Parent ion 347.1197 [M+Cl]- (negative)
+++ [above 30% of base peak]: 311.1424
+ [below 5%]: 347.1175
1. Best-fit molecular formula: C16H17FN6
2. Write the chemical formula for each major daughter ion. 311.1424 C16H16FN6-
3. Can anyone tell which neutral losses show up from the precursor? ClH (hydrogen chloride) to 311.1424
4. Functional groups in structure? benzene ring, piperazine, imidazole, pyrimidine, aryl fluoride
5. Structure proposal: Cc1ncnc(N2CCN(c3nc4ccccc4[nH]3)CC2)c1F
6. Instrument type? Orbitrap ID-X
7. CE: NCE 15%
